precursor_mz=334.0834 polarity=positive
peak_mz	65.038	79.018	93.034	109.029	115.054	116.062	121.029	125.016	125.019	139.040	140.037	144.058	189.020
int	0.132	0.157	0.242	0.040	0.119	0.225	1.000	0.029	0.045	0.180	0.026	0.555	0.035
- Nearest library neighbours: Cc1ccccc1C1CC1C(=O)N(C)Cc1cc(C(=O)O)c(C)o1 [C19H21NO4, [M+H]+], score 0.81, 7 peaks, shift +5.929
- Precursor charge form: [M+H]+
- Neutral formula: C17H16ClNO4
- Formula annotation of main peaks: 139.040 C7H7O3+, 121.029 C7H5O2+, 116.062 C9H8+, 93.034 C6H5O+, 79.018 C5H3O+
- Candidate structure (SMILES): c1(C(=O)O)cc(CNC(=O)C2CC2c2cccc(Cl)c2)oc1C
- Instrument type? Bruker timsTOF Pro 2
- Energy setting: 60 eV
- CCS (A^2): 186.8
